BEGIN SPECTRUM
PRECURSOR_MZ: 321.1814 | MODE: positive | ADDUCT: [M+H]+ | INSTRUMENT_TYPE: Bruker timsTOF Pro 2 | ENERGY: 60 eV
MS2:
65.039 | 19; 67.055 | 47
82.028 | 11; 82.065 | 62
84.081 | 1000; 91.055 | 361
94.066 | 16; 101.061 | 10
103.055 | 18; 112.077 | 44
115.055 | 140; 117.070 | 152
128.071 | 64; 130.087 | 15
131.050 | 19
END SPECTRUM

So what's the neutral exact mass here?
320.1736
Looking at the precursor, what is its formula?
C17H25N2O4+
Interpreted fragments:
128.071 C6H10NO2+; 117.070 C9H9+; 115.055 C9H7+; 112.077 C6H10NO+; 91.055 C7H7+; 84.081 C5H10N+; 82.065 C5H8N+; 67.055 C5H7+
Which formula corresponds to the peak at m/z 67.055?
C5H7+
Any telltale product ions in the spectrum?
91.055 = benzyl/tropylium; 84.081 = tetrahydropyridinium (piperidine type)
What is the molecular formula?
C17H24N2O4
IHD?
7
What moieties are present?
carboxylic acid, methoxy, urea, benzene ring, piperidine
What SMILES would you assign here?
COCC(Cc1ccccc1)NC(=O)N1CCCC(C(=O)O)C1
